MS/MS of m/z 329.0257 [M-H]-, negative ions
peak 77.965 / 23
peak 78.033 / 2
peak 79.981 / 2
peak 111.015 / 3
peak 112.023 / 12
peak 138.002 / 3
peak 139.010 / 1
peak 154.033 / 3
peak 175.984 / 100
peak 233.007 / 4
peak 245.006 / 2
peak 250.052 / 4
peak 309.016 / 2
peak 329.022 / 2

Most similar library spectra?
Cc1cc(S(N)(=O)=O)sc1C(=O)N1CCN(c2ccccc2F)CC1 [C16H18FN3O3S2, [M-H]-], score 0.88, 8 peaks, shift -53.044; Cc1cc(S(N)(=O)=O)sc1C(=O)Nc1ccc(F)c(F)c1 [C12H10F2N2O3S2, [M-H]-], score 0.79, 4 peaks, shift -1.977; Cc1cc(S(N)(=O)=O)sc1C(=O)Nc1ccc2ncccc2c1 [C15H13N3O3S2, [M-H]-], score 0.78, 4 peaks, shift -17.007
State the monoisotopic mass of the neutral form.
330.0320
Determine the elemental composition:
C10H13F3N2O3S2
What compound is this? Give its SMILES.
Cc1cc(S(N)(=O)=O)sc1C(=O)N(C)CCC(F)(F)F
Instrument:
Bruker timsTOF Pro 2
CE:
40 eV
CCS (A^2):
171.7
